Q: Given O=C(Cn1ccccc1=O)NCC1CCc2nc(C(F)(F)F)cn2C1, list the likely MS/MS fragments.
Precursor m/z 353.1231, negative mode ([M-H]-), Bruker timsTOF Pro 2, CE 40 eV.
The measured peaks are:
244.071	10
244.066	3
218.087	2
189.065	21
187.048	17
148.025	7
108.046	100
94.031	5
